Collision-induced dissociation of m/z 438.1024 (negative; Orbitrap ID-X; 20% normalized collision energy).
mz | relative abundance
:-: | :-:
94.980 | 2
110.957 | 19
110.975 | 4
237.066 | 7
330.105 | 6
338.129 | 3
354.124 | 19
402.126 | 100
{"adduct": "[M+Cl]-", "formula": "C23H18FN3O3", "fragments": "402.126 C23H17FN3O3-, 354.124 C22H16N3O2-", "smiles": "CC(Oc1ccccc1F)C(=O)Nc1ccc(-c2nc(-c3ccccc3)no2)cc1"}
